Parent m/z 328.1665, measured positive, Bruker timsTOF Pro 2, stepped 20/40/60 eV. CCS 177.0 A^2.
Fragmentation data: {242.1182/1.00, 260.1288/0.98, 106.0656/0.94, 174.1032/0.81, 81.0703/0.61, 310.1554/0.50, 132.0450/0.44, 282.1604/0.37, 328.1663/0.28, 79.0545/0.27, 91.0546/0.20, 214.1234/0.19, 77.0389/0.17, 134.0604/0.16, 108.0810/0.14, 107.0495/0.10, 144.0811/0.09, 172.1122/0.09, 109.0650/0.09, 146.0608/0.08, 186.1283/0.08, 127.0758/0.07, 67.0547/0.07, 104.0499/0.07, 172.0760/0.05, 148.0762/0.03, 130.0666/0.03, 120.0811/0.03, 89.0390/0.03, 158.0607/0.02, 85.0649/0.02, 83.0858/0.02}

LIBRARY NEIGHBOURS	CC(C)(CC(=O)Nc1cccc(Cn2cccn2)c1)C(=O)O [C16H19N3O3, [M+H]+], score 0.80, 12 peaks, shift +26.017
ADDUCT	[M+H]+
CANDIDATE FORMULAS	C18H21N3O3 (+2.8 ppm), C14H25F3NO2P (+5.3 ppm), C18H21F4N (-5.5 ppm), C13H21F4N3O2 (+6.8 ppm), C15H22F5NO (-9.0 ppm); 35 CHNOPSFCl formulas within 10 ppm
FORMULA	C18H21N3O3
PRECURSOR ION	C18H22N3O3+
FRAGMENTS	260.1288 C15H18NO3+; 242.1182 C15H16NO2+; 106.0656 C7H8N+
GROUPS	carboxylic acid, amide, benzene ring, pyrazole
SMILES	O=C(CC1(C(=O)O)CCCC1)Nc1cccc(Cn2cccn2)c1
